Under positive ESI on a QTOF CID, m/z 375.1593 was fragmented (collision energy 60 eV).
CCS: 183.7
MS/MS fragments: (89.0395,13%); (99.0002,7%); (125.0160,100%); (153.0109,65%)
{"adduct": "[M+H]+", "neutral_mass": "374.1510", "precursor_ion": "C19H24ClN4O2+", "diagnostic_ions": "125.0160 = chlorobenzyl", "formula": "C19H23ClN4O2", "rdbe": "10", "groups": "amide, benzene ring, pyrimidine, aryl chloride", "smiles": "CCOc1ccnc(N2CCCN(C(=O)c3ccc(C)c(Cl)c3)CC2)n1"}
